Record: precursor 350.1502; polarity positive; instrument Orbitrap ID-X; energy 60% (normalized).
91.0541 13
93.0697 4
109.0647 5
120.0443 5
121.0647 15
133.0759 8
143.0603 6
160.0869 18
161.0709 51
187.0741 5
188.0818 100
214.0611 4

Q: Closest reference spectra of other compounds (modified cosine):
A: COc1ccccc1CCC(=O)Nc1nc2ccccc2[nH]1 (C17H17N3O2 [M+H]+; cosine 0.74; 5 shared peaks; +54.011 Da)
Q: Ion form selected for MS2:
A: [M+H]+
Q: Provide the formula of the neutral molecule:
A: C20H19N3O3
Q: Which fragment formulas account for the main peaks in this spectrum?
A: 188.0818 C10H10N3O+, 160.0869 C9H10N3+, 143.0603 C9H7N2+, 121.0647 C8H9O+, 91.0541 C7H7+
Q: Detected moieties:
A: amide; phenol; methoxy; benzene ring; pyrimidine
Q: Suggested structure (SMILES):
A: COc1ccccc1CCC(=O)Nc1cnc(-c2cccc(O)c2)nc1
